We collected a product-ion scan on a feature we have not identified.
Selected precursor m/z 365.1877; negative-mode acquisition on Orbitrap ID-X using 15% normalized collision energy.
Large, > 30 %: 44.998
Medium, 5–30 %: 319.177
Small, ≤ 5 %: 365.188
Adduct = [M+HCOO]-
Formula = C18H25FN2O2
Rdbe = 7
Smiles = CC1(C)CC(NC(=O)NCC2(c3ccc(F)cc3)CC2)CCO1
